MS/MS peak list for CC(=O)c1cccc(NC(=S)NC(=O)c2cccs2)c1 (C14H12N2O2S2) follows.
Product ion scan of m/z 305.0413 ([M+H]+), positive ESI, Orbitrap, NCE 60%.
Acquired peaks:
m/z 128.017 (I 10);
m/z 110.990 (I 100);
m/z 91.054 (I 5);
m/z 85.011 (I 17)
